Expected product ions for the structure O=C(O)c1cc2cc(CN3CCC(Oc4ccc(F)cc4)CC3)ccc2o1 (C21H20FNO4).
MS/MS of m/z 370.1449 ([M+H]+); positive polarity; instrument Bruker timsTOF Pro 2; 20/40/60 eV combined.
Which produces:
77.039:3[C6H5+] 103.055:2[C8H7+] 131.050:12[C9H7O+] 157.029:6[C10H5O2+] 175.039:100[C10H7O3+] 370.145:22[C21H21FNO4+]
